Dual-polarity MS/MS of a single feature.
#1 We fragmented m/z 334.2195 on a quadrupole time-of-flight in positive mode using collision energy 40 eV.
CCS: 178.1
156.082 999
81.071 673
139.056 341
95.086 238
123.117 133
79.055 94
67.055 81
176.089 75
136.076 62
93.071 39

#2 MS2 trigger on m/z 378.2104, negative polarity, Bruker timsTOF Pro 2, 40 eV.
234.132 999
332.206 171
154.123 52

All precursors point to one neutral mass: 333.2122 from 334.2195 as [M+H]+, 333.2122 from 378.2104 as [M+HCOO]-.
{"formula": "C17H29F2NO3", "fragments": "from the [M+H]+ precursor, 156.082 C8H11FNO+; 139.056 C8H8FO+; 123.117 C9H15+; 95.086 C7H11+; 81.071 C6H9+", "smiles": "C1CCCC(C(CCO)NC(=O)C(F)(F)C2(O)CCCCC2)C1", "name": "N-(1-cyclohexyl-3-hydroxypropyl)-2,2-difluoro-2-(1-hydroxycyclohexyl)acetamide"}
